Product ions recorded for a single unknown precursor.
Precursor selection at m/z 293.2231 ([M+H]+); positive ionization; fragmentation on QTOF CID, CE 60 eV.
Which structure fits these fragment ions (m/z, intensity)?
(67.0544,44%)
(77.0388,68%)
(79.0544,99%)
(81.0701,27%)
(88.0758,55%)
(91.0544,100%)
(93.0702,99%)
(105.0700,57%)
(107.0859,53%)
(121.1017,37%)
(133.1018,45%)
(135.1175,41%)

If [M+H]+ is correct, the neutral compound is 293.2231 - 1.0073 = 292.2158 Da.
Considering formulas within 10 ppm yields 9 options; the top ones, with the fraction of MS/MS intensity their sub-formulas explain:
C10H28N8S +0.2 ppm, 10%
C17H28N2O2 +2.6 ppm, 100%
C10H25FN8O +7.8 ppm, 17%
We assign C17H28N2O2, which fits the MS/MS peaks best (+2.6 ppm; RDBE = 5).
Annotated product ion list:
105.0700 C8H9+, loss of C9H20N2O2
93.0702 C7H9+, loss of C10H20N2O2
91.0544 C7H7+, loss of C10H22N2O2
79.0544 C6H7+, loss of C11H22N2O2
77.0388 C6H5+, loss of C11H24N2O2
So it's O=C(CCNC1CC2CC1C1CCCC21)N1CCOCC1, which fits C17H28N2O2.
